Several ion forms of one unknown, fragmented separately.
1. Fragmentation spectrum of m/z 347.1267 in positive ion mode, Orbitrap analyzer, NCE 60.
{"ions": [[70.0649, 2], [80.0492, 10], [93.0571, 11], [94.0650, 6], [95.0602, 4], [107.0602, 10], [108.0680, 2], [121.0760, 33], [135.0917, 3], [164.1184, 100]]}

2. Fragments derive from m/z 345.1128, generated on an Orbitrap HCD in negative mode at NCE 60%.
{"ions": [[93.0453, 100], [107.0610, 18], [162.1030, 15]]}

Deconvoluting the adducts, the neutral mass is 346.1194 from 347.1267 as [M+H]+; 346.1201 from 345.1128 as [M-H]-.
formula	C17H19ClN4O2
fragments	from the [M-H]- precursor, 162.1030 C9H12N3-, 107.0610 C6H7N2-, 93.0453 C5H5N2-
smiles	c1c(NC(=O)N2CCN(c3ccncc3)CC2)ccc(Cl)c1OC
